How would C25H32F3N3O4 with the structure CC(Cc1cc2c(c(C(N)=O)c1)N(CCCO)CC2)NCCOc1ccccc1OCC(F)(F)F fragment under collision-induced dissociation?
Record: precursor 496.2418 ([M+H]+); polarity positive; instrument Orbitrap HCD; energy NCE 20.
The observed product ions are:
| m/z | rel. int. |
|---|---|
| 200.107 | 5 |
| 218.154 | 2 |
| 244.133 | 73 |
| 261.159 | 100 |
| 461.204 | 2 |
| 479.215 | 12 |
| 496.241 | 10 |
